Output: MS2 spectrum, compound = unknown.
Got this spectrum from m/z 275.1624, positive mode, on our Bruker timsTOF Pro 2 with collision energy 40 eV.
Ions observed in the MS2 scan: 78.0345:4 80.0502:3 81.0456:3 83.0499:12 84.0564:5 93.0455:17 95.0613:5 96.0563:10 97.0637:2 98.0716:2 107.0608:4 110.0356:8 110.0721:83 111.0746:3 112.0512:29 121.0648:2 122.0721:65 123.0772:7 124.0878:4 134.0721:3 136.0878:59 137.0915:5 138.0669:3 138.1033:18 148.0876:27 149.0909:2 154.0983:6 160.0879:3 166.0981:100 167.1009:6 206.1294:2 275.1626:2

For [M+H]+ the neutral molecule weighs 275.1624 - 1.0073 = 274.1551.
Even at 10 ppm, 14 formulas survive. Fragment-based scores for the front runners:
C10H19FN6O2 -0.8 ppm, 98%
C11H23N4O2P -2.7 ppm, 91%
C13H18N6O +3.3 ppm, 97%
Parsimony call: C13H18N6O (+3.3 ppm, RDBE 8) beats C10H19FN6O2, which covers the fragments equally but needs more heteroatom kinds.
Going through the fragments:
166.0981 C8H12N3O+, loss of C5H7N3
148.0876 C8H10N3+, loss of C5H9N3O
138.1033 C7H12N3+, loss of C6H7N3O
136.0878 C7H10N3+, loss of C6H9N3O
122.0721 C6H8N3+, loss of C7H11N3O
112.0512 C4H6N3O+, loss of C9H13N3
110.0721 C5H8N3+, loss of C8H11N3O
93.0455 C5H5N2+, loss of C8H14N4O
83.0499 C5H7O+, loss of C8H12N6
Bond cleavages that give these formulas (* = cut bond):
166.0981 *CC1CCOC1c1nnc(C)[nH]1
148.0876 *CC(*)CNc1ccnc(C)n1
138.1033 *C(*)CNc1ccnc(C)n1
136.0878 *C(*)CNc1ccnc(C)n1
Identified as Cc1nccc(NCC2CCOC2c2nnc(C)[nH]2)n1 (molecular formula C13H18N6O).
